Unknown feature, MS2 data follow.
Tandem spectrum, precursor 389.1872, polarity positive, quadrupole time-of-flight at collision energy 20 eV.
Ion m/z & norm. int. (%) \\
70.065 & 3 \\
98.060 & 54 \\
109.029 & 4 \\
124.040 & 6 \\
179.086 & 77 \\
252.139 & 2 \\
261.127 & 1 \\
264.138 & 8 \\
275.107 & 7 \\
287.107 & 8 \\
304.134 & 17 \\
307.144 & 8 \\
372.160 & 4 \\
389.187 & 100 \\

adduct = [M+H]+
neutral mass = 388.1787
fragments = 304.134 C20H18NO2+, 179.086 C14H11+, 98.060 C5H8NO+
formula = C24H24N2O3
rdbe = 14
groups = amide, lactam, benzene ring, furan
smiles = Cc1occc1C(=O)NCc1ccccc1-c1ccc(CN2CCCC2=O)cc1
name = 2-methyl-N-({4'-[(2-oxopyrrolidin-1-yl)methyl]-[1,1'-biphenyl]-2-yl}methyl)furan-3-carboxamide
